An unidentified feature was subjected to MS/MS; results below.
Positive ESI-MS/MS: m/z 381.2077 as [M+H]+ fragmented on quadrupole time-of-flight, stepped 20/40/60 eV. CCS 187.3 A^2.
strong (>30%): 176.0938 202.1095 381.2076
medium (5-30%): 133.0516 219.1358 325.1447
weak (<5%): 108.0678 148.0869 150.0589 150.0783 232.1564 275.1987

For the [M+H]+ case the neutral comes to 381.2077 - 1.0073 = 380.2004 Da.
Within 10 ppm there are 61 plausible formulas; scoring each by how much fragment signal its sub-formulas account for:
C15H22F2N10 +1.9 ppm, 100%
C17H28N6O2S +2.6 ppm, 100%
C16H30ClFN4O3 +3.6 ppm, 97%
C15H30FN4O4P +4.1 ppm, 98%
C19H29ClN4O2 +6.6 ppm, 99%
Explained-intensity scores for C17H28N6O2S and C15H22F2N10 are indistinguishable; the molecular formula is C17H28N6O2S (+2.6 ppm, RDBE 7).
Top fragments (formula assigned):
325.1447 C13H21N6O2S+, loss of butene (C4H8)
219.1358 C10H15N6+, loss of C7H14O2S
202.1095 C10H12N5+, loss of C7H17NO2S
176.0938 C8H10N5+, loss of C9H19NO2S
133.0516 C6H5N4+, loss of C11H24N2O2S
Compound: CC(C)(C)n1ncc2c(N3CCN(CCS(C)(=O)=O)CC3)nc(C)nc21; Formula: C17H28N6O2S
